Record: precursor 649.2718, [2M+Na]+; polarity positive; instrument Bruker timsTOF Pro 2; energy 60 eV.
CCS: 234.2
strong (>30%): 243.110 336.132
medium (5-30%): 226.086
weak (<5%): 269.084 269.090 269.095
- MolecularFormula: C17H19N3O3
- Ion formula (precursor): C34H38N6NaO6+
- Main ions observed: 336.132 C17H19N3NaO3+; 243.110 C12H16N2NaO2+
- Output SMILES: c1cc[nH]c1C(=O)NC1CC(=O)N(CCOc2ccccc2)C1
- Chemical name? N-[5-oxo-1-(2-phenoxyethyl)pyrrolidin-3-yl]-1H-pyrrole-2-carboxamide
